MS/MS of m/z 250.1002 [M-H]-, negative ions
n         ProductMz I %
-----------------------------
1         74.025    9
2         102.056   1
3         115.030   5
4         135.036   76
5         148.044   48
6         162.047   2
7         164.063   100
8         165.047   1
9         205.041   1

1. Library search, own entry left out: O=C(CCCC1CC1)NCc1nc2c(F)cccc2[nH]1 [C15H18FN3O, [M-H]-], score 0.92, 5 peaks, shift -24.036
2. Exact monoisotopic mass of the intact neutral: 251.1070
3. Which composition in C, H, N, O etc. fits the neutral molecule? C12H14FN3O2
4. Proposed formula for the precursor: C12H13FN3O2-
5. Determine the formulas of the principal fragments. 164.063 C8H7FN3-, 148.044 C8H5FN2-, 135.036 C7H4FN2-, 115.030 C7H3N2-, 74.025 C2H4NO2-
6. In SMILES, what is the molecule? CCOCC(=O)NCc1nc2cc(F)ccc2[nH]1
7. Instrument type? Bruker timsTOF Pro 2
8. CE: 40 eV
9. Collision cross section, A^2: 167.0
